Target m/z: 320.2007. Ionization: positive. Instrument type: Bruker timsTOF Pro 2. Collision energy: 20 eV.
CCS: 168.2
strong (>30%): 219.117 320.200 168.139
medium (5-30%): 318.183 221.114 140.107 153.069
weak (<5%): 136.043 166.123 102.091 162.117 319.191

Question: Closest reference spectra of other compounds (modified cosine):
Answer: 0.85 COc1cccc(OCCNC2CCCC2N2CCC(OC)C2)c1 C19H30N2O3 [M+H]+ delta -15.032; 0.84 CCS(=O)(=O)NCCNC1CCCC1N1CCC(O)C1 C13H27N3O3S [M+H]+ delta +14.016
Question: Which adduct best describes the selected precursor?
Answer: [M+H]+
Question: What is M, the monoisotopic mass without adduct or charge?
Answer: 319.1930
Question: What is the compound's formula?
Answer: C14H29N3O3S
Question: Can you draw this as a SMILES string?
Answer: C1CCC(N2CCC(OC)C2)C1NCCNS(=O)(=O)CC
